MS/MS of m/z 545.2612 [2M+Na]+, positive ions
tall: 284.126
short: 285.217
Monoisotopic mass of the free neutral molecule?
261.1365
What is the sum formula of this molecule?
C15H19NO3
Which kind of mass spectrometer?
Bruker timsTOF Pro 2
Collision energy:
20 eV
Collision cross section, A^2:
232.6
